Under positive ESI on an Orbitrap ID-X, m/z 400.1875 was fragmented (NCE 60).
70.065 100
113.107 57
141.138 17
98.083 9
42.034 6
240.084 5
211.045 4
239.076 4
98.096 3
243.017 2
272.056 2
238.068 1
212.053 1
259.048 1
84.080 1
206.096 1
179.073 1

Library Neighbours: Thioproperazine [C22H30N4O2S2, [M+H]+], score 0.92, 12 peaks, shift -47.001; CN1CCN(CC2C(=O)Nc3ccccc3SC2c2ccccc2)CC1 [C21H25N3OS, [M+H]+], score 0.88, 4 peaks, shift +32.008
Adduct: [M+H]+
Formula: C22H29N3S2
Precursor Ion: C22H30N3S2+
Class: Benzothiazines / Phenothiazines
Name: thiethylperazine
Smiles: CCSc1ccc2c(c1)N(CCCN1CCN(C)CC1)c1ccccc1S2
